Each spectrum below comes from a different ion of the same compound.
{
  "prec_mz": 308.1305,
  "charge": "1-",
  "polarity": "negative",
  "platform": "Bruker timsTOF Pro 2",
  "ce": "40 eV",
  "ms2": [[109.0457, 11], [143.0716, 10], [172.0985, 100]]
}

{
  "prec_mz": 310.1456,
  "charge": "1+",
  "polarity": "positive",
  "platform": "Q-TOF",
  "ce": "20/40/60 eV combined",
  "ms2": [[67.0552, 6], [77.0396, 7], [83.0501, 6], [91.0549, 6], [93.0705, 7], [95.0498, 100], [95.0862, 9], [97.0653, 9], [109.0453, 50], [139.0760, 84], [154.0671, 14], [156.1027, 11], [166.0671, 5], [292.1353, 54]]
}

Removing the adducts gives 309.1378 from 308.1305 as [M-H]-; 309.1383 from 310.1456 as [M+H]+.
Elemental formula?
C16H20FNO4
Peak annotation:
from the [M+H]+ precursor, 292.1353 C16H19FNO3+; 156.1027 C8H14NO2+; 154.0671 C8H9FNO+; 109.0453 C7H6F+; 97.0653 C6H9O+
Q: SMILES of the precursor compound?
O=C(Cc1ccccc1F)NCC(C(=O)O)C1CCOCC1
